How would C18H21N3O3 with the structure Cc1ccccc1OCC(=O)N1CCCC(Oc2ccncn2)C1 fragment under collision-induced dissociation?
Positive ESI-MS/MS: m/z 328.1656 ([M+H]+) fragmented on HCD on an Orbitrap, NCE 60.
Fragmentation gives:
'68.049' '134' <C4H6N+> / '82.065' '151' <C5H8N+> /
'83.073' '393' <C5H9N+> / '84.080' '412' <C5H10N+> /
'91.054' '434' <C7H7+> / '93.069' '288' <C7H9+> /
'96.080' '211' <C6H10N+> / '97.088' '251' <C6H11N+> /
'109.064' '232' <C7H9O+> / '119.060' '141' <C7H7N2+> /
'121.064' '1000' <C8H9O+> / '125.083' '369' <C7H11NO+>
